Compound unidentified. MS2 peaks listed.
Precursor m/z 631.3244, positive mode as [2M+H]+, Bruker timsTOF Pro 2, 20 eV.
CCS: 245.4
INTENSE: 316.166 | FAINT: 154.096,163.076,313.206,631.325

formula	C17H21N3O3
smiles	Cc1n[nH]c(C)c1CC(=O)NC(C)(C)c1ccc2c(c1)OCO2
